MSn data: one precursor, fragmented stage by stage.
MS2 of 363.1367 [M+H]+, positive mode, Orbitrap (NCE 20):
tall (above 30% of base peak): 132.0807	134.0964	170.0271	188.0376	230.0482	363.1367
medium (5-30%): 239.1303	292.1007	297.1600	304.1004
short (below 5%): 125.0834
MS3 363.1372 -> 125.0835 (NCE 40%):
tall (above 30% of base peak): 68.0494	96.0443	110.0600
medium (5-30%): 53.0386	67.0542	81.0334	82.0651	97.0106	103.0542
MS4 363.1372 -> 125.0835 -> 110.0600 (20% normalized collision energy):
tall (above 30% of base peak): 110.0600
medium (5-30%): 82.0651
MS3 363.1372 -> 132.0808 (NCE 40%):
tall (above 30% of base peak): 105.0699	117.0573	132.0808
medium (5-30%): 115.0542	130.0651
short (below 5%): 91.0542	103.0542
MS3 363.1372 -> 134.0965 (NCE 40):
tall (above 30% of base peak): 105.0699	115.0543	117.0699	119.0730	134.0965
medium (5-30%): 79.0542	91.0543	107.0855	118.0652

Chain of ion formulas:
C18H23N2O4S+ -(C11H12NO3S)-> C7H11NO+ -(CH3)-> C6H8NO+
C18H23N2O4S+ -(C9H13NO4S)-> C9H10N+
C18H23N2O4S+ -(C9H11NO4S)-> C9H12N+
Formula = C18H22N2O4S
Smiles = CC(=O)N1CC2(C1)C(C(=O)N1CCc3ccccc3C1)CCS2(=O)=O
